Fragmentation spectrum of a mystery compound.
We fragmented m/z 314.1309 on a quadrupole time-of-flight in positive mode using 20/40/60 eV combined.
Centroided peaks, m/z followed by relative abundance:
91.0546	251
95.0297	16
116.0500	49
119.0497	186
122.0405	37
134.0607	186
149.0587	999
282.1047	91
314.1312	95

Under [M+H]+, neutral M equals 314.1309 - 1.0073 = 313.1236 Da.
Elemental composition C17H16FN3O2 (+3.1 ppm, RDBE 11), picked from 37 formulas within 10 ppm.
Main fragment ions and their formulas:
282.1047 C16H13FN3O+, loss of methanol (CH4O)
149.0587 C9H9O2+, loss of C8H8FN3
119.0497 C8H7O+, loss of C9H10FN3O
116.0500 C8H6N+, loss of C9H11FN2O2
91.0546 C7H7+, loss of C10H10FN3O2; benzyl/tropylium
Cleavage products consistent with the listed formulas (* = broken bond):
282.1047 *Cc1ccccc1C(=O)NCc1nc2cc(F)ccc2[nH]1
149.0587 *C(=O)c1ccccc1COC
119.0497 *c1ccccc1COC
91.0546 *Cc1ccccc1*
Spectrum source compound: COCc1ccccc1C(=O)NCc1nc2cc(F)ccc2[nH]1, C17H16FN3O2.
